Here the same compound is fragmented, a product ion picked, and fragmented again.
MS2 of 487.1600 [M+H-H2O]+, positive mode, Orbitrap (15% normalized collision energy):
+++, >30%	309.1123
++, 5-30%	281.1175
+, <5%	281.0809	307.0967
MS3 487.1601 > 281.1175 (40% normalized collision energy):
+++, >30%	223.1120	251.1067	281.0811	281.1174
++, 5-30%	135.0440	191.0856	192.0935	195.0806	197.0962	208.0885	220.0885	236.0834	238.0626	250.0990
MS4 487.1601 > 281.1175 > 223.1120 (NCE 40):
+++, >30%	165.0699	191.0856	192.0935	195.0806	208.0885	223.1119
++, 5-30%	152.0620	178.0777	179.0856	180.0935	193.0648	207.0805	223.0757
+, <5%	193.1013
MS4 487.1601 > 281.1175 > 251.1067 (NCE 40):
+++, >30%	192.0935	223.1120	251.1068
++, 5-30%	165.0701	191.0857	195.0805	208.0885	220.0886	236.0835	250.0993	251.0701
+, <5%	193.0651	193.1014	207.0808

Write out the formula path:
C25H27O10+ -(C7H10O7)-> C18H17O3+ -(C2H2O2)-> C16H15O+
C25H27O10+ -(C7H10O7)-> C18H17O3+ -(CH2O)-> C17H15O2+
- What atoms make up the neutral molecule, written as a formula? C25H28O11
- Report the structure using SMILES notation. C1(O)C(OCCC(O)c2cc(OC)c3oc(-c4ccc5c(c4)OCO5)cc3c2)OC(CO)C(O)C1O
